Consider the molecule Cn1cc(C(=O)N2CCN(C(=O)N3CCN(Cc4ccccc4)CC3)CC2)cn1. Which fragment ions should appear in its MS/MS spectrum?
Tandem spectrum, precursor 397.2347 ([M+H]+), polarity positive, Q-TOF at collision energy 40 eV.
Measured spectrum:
MZ = { 91.055,109.040,203.118 };
h = { 100,83,26 };
CCS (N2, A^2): 191.6
